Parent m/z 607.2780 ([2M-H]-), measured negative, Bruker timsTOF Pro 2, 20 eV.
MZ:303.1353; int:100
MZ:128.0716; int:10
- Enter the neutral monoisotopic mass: 304.1423
- Which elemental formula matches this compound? C16H20N2O4
- Fragment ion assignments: 303.1353 C16H19N2O4-, 128.0716 C6H10NO2-
- Top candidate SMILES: CC(=O)Nc1ccc(CC(=O)N(C2CC2)C(C)C(=O)O)cc1
